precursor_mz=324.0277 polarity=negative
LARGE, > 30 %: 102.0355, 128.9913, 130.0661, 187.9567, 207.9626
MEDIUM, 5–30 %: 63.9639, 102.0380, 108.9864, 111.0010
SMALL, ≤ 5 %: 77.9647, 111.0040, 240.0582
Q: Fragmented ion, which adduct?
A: [M-H]-
Q: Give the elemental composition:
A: C15H13ClFNO2S
Q: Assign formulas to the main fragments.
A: 187.9567 C6H3ClNO2S-; 130.0661 C9H8N-; 128.9913 C6H3ClF-; 111.0010 C6H4Cl-; 102.0355 C7H4N-; 77.9647 NO2S-; 63.9639 O2S-
Q: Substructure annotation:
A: sulfonamide; benzene ring; aryl fluoride; aryl chloride
Q: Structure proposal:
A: c1cc(Cl)cc(F)c1S(=O)(=O)NC1CCc2ccccc21
Q: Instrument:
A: Bruker timsTOF Pro 2
Q: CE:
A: 40 eV
Q: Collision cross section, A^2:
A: 170.1
